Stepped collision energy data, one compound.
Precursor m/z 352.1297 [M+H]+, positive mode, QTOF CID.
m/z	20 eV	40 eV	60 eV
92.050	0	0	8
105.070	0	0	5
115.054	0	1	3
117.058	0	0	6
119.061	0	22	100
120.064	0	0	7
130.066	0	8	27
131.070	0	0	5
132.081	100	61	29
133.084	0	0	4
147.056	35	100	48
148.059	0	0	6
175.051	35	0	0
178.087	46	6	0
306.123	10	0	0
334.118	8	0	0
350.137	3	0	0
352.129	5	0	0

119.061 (C7H7N2+) becomes the base peak at high energy, while 132.081 (C9H10N+) holds that role at low energy.
Fragments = 306.123 C18H16N3O2+; 178.087 C10H12NO2+; 175.051 C9H7N2O2+; 147.056 C8H7N2O+; 132.081 C9H10N+; 130.066 C9H8N+; 119.061 C7H7N2+
Formula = C19H17N3O4
Smiles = O=C(O)C1Cc2ccccc2CN1C(=O)Cn1c(=O)[nH]c2ccccc21
